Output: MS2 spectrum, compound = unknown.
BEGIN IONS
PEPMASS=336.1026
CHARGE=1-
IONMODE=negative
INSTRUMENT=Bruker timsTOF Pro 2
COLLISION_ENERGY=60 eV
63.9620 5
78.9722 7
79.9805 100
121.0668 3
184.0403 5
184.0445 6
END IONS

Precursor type [M-H]-; M(neutral) = 336.1026 + 1.0073 = 337.1099 Da.
67 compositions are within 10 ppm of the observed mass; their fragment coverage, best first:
C15H19N3O4S +0.7 ppm, 100%
C10H20ClN7O2S +3.3 ppm, 100%
C9H20N7O3PS +3.8 ppm, 100%
Parsimony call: C15H19N3O4S (+0.7 ppm, RDBE 8) beats C10H20ClN7O2S, which covers the fragments equally but needs more heteroatom kinds.
Explaining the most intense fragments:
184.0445 C8H10NO2S-, loss of C7H8N2O2
79.9805 H2NO2S-, loss of C15H16N2O2
78.9722 HNO2S-, loss of C15H17N2O2
63.9620 O2S-, loss of C15H18N3O2
For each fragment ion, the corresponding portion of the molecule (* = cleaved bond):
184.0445 *NS(=O)(=O)c1cc(*)cc(C)c1C
79.9805 *NS(*)(=O)=O
78.9722 *NS(*)(=O)=O
Record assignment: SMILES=CCc1cc(CNS(=O)(=O)c2cc(C(=O)O)cc(C)c2C)[nH]n1; formula=C15H19N3O4S
